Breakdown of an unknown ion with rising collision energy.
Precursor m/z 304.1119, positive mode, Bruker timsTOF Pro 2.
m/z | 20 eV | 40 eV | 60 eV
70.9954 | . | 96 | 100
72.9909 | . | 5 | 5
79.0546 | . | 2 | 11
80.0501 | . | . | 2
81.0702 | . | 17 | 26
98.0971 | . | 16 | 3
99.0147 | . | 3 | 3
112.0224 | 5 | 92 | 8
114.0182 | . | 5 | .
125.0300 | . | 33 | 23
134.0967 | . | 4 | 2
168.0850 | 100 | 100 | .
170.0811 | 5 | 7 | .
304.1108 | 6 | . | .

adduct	[M+H]+
formula	C15H17N3O2S
name	3-{[2-(3-methylbutyl)-1,3-thiazol-4-yl]methyl}-2H,3H-[1,3]oxazolo[4,5-b]pyridin-2-one
smiles	c1(CCC(C)C)nc(Cn2c(=O)oc3cccnc32)cs1
